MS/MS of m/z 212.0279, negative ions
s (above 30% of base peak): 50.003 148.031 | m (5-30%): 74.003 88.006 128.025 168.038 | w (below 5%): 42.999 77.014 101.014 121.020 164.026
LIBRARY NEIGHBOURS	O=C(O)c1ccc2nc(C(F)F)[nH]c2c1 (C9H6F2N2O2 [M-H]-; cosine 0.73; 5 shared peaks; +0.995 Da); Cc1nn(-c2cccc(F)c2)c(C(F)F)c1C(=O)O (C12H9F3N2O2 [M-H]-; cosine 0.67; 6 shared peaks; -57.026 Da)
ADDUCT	[M-H]-
NEUTRAL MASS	213.0350
FORMULA	C8H5F2N3O2
FRAGMENTS	168.038 C7H4F2N3-, 148.031 C7H3FN3-, 128.025 C7H2N3-
NEUTRAL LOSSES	CO2 (carbon dioxide) to 168.038
SMILES	FC(F)c1nc2cnccn2c1C(=O)O
INSTRUMENT	Orbitrap ID-X
COLLISION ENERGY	60% (normalized)
